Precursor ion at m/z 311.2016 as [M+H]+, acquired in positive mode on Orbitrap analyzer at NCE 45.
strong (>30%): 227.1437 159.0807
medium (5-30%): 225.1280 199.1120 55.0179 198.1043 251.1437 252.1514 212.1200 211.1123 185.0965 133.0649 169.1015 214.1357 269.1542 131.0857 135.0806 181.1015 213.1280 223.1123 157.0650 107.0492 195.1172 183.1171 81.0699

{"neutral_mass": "310.1933", "precursor_ion": "C21H27O2+", "fragments": "252.1514 C18H20O+; 251.1437 C18H19O+; 227.1437 C16H19O+; 225.1280 C16H17O+; 199.1120 C14H15O+; 198.1043 C14H14O+; 159.0807 C11H11O+; 55.0179 C3H3O+", "formula": "C21H26O2", "rdbe": "9", "class": "Estrane steroids", "groups": "ketone, alcohol, steroid-type tetracycle", "smiles": "C=CCC1(O)CCC2C3CCC4=CC(=O)CCC4=C3C=CC21C", "name": "Altrenogest"}
